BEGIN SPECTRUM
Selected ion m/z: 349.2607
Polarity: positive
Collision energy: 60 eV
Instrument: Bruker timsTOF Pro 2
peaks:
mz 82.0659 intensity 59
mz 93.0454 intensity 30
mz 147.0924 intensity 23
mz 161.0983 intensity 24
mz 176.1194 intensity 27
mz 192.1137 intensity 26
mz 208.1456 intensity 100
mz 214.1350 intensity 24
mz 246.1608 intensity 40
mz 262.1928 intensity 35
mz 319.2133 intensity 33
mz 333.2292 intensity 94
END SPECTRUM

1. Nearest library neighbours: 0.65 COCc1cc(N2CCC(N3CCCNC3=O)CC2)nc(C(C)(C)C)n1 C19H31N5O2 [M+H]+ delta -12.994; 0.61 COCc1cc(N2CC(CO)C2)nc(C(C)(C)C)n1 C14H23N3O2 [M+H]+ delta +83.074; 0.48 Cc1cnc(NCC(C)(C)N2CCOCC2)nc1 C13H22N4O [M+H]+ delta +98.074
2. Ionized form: [M+H]+
3. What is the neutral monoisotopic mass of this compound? 348.2525
4. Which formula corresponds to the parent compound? C19H32N4O2
5. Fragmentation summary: 333.2292 C18H29N4O2+, 262.1928 C15H24N3O+, 246.1608 C14H20N3O+, 208.1456 C11H18N3O+, 82.0659 C5H8N+
6. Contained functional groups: amide; methoxy; piperidine; pyrimidine
7. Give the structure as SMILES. COCc1cc(N2CCC(NC(=O)C(C)C)CC2)nc(C(C)(C)C)n1
